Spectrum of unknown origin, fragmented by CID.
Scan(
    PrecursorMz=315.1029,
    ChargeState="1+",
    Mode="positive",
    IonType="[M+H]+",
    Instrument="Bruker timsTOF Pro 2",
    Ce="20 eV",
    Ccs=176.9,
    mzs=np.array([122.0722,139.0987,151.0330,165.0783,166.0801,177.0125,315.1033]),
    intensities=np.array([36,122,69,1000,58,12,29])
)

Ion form [M+H]+; neutral M computed as 315.1029 - 1.0073 = 314.0956.
Mass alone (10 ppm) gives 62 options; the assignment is C14H14N6OS, error +2.0 ppm, RDBE 11.
Product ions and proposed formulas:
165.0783 C7H9N4O+, loss of C7H6N2S
151.0330 C7H7N2S+, loss of C7H8N4O
139.0987 C6H11N4+, loss of C8H4N2OS
122.0722 C6H8N3+, loss of C8H7N3OS
Substructures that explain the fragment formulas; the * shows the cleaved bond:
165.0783 *C(=O)NCc1nnc2n1CCC2
151.0330 *Nc1nc2ccccc2s1
139.0987 *NCc1nnc2n1CCC2
122.0722 *Cc1nnc2n1CCC2
Candidate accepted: O=C(NCc1nnc2n1CCC2)Nc1nc2ccccc2s1, C14H14N6OS.
